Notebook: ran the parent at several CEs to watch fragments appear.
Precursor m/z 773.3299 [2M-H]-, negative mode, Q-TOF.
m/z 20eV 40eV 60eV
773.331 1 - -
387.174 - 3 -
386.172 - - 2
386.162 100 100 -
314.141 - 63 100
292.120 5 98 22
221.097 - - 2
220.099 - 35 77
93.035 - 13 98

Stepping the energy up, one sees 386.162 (C21H24NO6-) lose its lead to 314.141 (C18H20NO4-).
Formula: C21H25NO6
Name: 3-{1-[5-methyl-4-(phenoxymethyl)furan-2-yl]-N-(oxan-4-yl)formamido}propanoic acid
Smiles: Cc1oc(C(=O)N(CCC(=O)O)C2CCOCC2)cc1COc1ccccc1
